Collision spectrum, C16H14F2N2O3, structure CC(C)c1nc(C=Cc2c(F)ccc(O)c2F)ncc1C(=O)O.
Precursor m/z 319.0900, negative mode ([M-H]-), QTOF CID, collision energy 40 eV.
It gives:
m/z 109.010   8; 173.029   21; 180.027   5; 186.036   23; 199.067   4; 207.056   4; 213.048   3; 227.064   28; 233.062   6; 235.088   4; 247.070   100; 255.094   8.
Ion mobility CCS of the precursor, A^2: 181.9
